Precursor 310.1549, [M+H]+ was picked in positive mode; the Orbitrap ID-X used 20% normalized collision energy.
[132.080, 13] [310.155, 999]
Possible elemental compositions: C18H19N3O2 (-0.3 ppm), C8H17F2N9O2 (+1.0 ppm), C10H21ClFN7O (-1.3 ppm); 14 CHNOPSFCl formulas within 5 ppm. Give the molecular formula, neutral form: C18H19N3O2. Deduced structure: CC(=O)Nc1ccc(C(=O)NCc2ccc(C3CC3)nc2)cc1.
